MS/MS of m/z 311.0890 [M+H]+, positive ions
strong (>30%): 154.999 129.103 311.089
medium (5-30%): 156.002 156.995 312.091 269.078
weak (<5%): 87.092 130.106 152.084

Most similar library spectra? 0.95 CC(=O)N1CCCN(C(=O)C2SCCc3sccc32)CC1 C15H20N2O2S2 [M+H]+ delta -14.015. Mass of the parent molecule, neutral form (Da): 310.0810. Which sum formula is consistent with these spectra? C14H18N2O2S2. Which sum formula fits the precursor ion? C14H19N2O2S2+. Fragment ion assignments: 269.078 C12H17N2OS2+, 154.999 C7H7S2+, 129.103 C6H13N2O+. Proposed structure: CC(=O)N1CCN(C(=O)C2SCCc3sccc32)CC1. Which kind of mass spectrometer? Bruker timsTOF Pro 2. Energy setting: 20 eV. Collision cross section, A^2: 168.9.
